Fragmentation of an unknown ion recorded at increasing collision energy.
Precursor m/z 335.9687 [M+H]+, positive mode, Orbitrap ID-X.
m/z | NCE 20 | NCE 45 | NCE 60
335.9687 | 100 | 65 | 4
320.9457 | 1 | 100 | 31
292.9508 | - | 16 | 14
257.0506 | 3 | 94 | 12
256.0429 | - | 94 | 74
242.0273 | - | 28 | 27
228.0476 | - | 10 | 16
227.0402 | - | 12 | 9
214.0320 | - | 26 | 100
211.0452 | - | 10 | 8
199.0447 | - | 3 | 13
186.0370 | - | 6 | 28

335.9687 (C14H11BrNO2S+) rules the low-energy spectrum, and 214.0320 (C12H8NOS+) rules the high-energy one.
{"fragments": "320.9457 C13H8BrNO2S+, 292.9508 C12H8BrNOS+, 257.0506 C14H11NO2S+, 256.0429 C14H10NO2S+, 242.0273 C13H8NO2S+, 228.0476 C13H10NOS+, 227.0402 C13H9NOS+, 214.0320 C12H8NOS+", "formula": "C14H10BrNO2S", "name": "4-(1,3-benzothiazol-2-yl)-2-bromo-6-methoxyphenol", "smiles": "COc1cc(-c2nc3ccccc3s2)cc(Br)c1O"}
